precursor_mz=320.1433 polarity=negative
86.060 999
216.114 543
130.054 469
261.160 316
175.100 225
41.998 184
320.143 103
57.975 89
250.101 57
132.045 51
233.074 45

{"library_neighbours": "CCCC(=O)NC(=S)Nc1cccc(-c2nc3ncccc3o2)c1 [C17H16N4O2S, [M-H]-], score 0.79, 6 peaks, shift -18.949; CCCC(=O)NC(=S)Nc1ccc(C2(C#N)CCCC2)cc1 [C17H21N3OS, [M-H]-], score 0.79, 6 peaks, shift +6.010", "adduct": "[M-H]-", "candidate_formulas": "C15H25ClFNO3 (-0.4 ppm), C16H23N3O2S (-1.6 ppm), C16H20F5N (-3.2 ppm), C18H24ClNO2 (+3.2 ppm), C9H20FN9OS (+3.2 ppm); 15 CHNOPSFCl formulas within 5 ppm", "formula": "C16H23N3O2S", "fragments": "250.101 C12H16N3OS-; 233.074 C12H13N2OS-; 175.100 C11H13NO-; 130.054 C8H6N2-; 86.060 C4H8NO-; 57.975 CNS-; 41.998 CNO-", "neutral_losses": "C4H9NO (morpholine) to 233.074", "smiles": "CCCC(=O)NC(=S)Nc1ccc(CN2CCOCC2)cc1", "instrument": "Orbitrap ID-X, MSn scans merged into one pseudo-MS2", "collision_energy": "stepped or merged NCE 20/30/40/60"}
